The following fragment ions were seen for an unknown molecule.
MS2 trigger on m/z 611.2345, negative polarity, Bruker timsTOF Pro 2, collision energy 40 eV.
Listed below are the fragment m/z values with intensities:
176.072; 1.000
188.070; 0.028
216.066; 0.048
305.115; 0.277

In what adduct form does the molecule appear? [2M-H]-. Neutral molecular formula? C15H18N2O5. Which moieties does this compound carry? carboxylic acid, amide, lactam, benzene ring. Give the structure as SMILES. C(C(=O)O)N(C)C(=O)COc1ccc(N2CCCC2=O)cc1.
